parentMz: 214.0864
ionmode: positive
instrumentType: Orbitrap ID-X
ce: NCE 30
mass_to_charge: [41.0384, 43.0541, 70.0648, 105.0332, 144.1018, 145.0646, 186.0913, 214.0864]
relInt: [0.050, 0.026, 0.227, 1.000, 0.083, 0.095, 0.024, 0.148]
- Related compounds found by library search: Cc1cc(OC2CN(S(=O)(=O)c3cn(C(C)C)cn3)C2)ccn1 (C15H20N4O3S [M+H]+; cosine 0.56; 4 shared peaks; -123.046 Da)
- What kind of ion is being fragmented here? [M+H-H2O]+
- What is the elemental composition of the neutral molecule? C13H13NO3
- Exam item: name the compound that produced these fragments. 2-benzoyl-2-azabicyclo[2.1.1]hexane-1-carboxylic acid
- Inferred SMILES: O=C(c1ccccc1)N1CC2CC1(C(=O)O)C2
